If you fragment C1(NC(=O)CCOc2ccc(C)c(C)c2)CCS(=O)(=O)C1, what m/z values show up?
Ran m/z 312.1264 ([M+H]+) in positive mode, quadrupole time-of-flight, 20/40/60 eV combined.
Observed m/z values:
mz,intensity,formula
77.0392,8,C6H5+
79.0548,10,C6H7+
91.0548,6,C7H7+
103.0548,6,C8H7+
105.0704,41,C8H9+
107.0860,9,C8H11+
119.0165,4,C4H7O2S+
123.0810,7,C8H11O+
135.0809,45,C9H11O+
136.0432,5,C4H10NO2S+
177.0915,100,C11H13O2+
312.1267,4,C15H22NO4S+
CCS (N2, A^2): 182.6
